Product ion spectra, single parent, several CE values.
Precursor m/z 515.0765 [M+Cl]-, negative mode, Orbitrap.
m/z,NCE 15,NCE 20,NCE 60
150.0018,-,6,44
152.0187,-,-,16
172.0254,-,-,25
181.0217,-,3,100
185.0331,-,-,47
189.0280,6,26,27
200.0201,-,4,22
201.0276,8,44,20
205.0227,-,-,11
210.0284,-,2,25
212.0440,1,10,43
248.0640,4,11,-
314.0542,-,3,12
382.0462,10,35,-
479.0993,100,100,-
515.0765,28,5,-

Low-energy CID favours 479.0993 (C21H18F3N4O4S-), whereas high-energy CID favours 181.0217 (C8H3F2N2O-).
1. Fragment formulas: 479.0993 C21H18F3N4O4S-, 314.0542 C16H7F3N3O-, 212.0440 C9H5F3N3-, 210.0284 C9H3F3N3-, 201.0276 C8H4F3N2O-, 189.0280 C7H4F3N2O-, 185.0331 C8H4F3N2-, 181.0217 C8H3F2N2O-
2. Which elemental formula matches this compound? C21H19F3N4O4S
3. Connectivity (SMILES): o1nc(C)cc1CSc1ccccc1C(=O)NCCNc1ccc(C(F)(F)F)cc1[N+](=O)[O-]
